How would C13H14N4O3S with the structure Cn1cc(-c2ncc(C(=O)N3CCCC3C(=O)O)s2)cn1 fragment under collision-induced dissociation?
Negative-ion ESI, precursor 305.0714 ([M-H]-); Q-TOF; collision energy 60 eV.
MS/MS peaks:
94.0296 22 C5H4NO-
96.0455 9 C5H6NO-
98.0049 7
98.0080 16
106.0417 10
126.0001 6
126.0354 18
126.0407 3
137.0707 16
154.0331 100
164.0279 31 C7H6N3S-
178.0372 4
